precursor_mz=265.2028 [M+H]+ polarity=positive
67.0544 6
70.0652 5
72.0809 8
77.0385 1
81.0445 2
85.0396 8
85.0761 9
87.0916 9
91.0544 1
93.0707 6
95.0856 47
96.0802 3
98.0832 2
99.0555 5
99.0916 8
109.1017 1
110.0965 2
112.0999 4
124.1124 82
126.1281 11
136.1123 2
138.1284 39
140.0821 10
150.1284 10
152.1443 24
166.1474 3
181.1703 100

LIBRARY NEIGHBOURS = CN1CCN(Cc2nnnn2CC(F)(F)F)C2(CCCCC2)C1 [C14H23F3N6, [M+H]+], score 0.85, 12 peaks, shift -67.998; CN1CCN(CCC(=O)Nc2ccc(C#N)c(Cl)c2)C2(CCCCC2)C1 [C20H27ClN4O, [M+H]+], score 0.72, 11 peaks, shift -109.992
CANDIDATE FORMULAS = C14H24N4O (+1.9 ppm), C12H29N2O2P (-4.3 ppm), C13H28O5 (+7.0 ppm), C7H21FN10 (+7.8 ppm); 6 CHNOPSFCl formulas within 10 ppm
FORMULA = C14H24N4O
FRAGMENTS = 181.1703 C11H21N2+, 124.1124 C8H14N+, 95.0856 C7H11+
SMILES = Cc1nnc(CN2CCN(C)CC23CCCCC3)o1
INSTRUMENT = Bruker timsTOF Pro 2
COLLISION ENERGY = 40 eV
CCS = 159.8
